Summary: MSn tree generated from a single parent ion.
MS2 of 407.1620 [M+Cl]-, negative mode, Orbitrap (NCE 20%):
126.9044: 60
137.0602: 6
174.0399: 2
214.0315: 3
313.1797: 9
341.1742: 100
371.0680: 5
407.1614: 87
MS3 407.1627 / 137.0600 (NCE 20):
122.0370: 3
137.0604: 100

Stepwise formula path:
C22H28ClO5-, minus C14H19ClO3 gives C8H9O2-
FORMULA	C22H28O5
CLASS	Lipids and lipid-like molecules > Steroids and steroid derivatives > Hydroxysteroids
SMILES	O=C1CC2(C)C(CC(C)C2(O)C(=O)CO)C2CCC3=CC(=O)C=CC3(C)C12
NAME	meprednisone
